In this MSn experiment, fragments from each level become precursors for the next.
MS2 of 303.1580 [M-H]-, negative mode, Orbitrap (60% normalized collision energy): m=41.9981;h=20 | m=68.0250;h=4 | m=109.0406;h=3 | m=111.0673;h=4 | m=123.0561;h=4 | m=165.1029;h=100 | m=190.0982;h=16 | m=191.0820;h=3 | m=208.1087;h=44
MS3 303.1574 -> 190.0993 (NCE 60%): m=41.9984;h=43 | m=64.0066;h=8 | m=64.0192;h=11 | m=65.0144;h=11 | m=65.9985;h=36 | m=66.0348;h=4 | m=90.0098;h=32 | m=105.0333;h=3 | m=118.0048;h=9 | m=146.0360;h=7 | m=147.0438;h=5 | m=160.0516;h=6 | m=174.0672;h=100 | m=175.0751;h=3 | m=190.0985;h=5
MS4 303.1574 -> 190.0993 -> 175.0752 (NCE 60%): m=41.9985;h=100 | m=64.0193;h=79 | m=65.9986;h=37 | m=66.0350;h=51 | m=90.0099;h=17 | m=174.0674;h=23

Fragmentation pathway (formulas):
C14H19N6O2- -(C4H7N3O)-> C10H12N3O- -(CH3)-> C9H9N3O-
Formula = C14H20N6O2
Smiles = C(=O)(NC(C)c1ncn[nH]1)c1c(C)nc(C(C)(C)C)[nH]c1=O
